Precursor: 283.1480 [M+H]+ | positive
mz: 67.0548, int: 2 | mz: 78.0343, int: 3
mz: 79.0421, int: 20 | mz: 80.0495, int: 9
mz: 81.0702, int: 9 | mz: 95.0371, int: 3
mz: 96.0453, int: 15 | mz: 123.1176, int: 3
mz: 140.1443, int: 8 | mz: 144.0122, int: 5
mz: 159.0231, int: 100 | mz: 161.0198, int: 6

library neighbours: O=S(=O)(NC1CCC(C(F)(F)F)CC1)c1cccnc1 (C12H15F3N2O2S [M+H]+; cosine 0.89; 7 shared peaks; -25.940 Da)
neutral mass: 282.1402
candidate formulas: C14H22N2O2S (+1.9 ppm), C9H17F3N6O (-3.1 ppm), C19H19FO (-4.5 ppm), C14H19FN2O3 (+9.8 ppm); 21 CHNOPSFCl formulas within 10 ppm
formula: C14H22N2O2S
smiles: O=S(=O)(NCC1CCCCCCC1)c1cccnc1
name: N-(cyclooctylmethyl)pyridine-3-sulfonamide
instrument: Bruker timsTOF Pro 2
collision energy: 40 eV
ccs: 174.4
